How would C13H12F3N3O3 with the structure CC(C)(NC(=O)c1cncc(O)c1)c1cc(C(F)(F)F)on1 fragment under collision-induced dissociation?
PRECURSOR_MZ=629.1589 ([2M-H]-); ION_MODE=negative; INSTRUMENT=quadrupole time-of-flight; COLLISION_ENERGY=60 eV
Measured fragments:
# m/z  rel_int
65.999  0.038
94.030  0.025
136.001  1.000
177.067  0.463
187.015  0.033
